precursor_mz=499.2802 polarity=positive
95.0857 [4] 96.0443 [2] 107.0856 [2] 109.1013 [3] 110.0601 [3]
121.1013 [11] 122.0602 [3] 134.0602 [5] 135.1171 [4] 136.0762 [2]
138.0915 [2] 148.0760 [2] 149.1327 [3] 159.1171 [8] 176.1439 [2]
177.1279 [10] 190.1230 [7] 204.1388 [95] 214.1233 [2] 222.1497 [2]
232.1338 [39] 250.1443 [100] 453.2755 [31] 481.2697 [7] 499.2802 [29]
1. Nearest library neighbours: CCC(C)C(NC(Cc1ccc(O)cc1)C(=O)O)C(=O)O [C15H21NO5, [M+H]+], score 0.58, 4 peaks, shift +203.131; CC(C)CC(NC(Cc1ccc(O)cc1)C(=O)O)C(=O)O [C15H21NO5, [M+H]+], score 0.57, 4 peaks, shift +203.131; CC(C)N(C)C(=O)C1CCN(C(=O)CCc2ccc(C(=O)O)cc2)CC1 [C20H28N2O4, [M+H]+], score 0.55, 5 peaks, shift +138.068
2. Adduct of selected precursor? [M+H]+
3. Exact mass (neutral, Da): 498.2730
4. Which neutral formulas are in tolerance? C28H38N2O6 (-0.1 ppm), C26H38ClF3N4 (-1.6 ppm), C24H37F3N6S (-4.7 ppm); 76 CHNOPSFCl formulas within 5 ppm
5. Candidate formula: C28H38N2O6
6. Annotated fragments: 481.2697 C28H37N2O5+, 453.2755 C27H37N2O4+
7. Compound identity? FW-04-806
8. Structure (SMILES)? CC1=CC(C)CC(C)C(Cc2cnco2)OC(=O)C(C)=CC(C)CC(C)C(Cc2cnco2)OC1=O
9. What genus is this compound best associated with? Streptomyces
10. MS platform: Orbitrap ID-X
11. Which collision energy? NCE 20
